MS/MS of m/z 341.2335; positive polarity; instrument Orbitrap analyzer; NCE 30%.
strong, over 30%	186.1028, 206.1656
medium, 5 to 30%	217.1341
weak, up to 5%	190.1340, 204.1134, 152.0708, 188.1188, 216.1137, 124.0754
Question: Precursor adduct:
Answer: [M+H]+
Question: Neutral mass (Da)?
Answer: 340.2263
Question: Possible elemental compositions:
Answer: C20H28N4O (-0.3 ppm), C10H26F2N10O (+0.9 ppm), C15H28F4N4 (+3.6 ppm), C19H32O5 (+3.7 ppm); 11 CHNOPSFCl formulas within 5 ppm
Question: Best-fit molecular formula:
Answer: C20H28N4O
Question: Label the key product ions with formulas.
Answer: 217.1341 C13H17N2O+; 186.1028 C11H12N3+
Question: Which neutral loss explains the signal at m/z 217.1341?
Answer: C7H12N2
Question: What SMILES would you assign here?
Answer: Cc1cc(C)n(-c2ccc(CNC3CCCC34CCOCC4)cn2)n1
